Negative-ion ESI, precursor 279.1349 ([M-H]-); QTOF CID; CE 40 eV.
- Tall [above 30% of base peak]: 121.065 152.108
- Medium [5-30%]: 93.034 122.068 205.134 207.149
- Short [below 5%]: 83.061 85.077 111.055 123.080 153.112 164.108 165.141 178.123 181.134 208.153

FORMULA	C14H20N2O4
SMILES	O=C(O)C(=O)N1CCN(C(=O)CC2=CCCCC2)CC1
NAME	2-{4-[2-(cyclohex-1-en-1-yl)acetyl]piperazin-1-yl}-2-oxoacetic acid
